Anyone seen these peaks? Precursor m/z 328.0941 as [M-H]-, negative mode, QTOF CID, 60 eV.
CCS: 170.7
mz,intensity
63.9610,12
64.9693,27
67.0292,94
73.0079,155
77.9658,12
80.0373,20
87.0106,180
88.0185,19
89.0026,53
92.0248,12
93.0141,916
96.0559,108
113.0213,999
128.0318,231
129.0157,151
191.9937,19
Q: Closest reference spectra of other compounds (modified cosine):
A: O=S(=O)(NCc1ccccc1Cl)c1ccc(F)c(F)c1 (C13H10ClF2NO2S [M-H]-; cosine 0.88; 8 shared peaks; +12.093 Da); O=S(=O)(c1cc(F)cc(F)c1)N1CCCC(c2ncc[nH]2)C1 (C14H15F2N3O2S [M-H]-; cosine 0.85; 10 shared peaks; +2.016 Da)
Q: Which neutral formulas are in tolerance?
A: C14H17F2N3O2S (+1.3 ppm), C13H19ClF3NO3 (+2.5 ppm), C9H12F5N7O (-3.0 ppm), C19H14F3NO (-4.2 ppm), C11H15F4N3O4 (+4.6 ppm); 63 CHNOPSFCl formulas within 10 ppm
Q: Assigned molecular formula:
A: C14H17F2N3O2S
Q: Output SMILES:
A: CC(C)Cn1ccnc1CNS(=O)(=O)c1cc(F)cc(F)c1
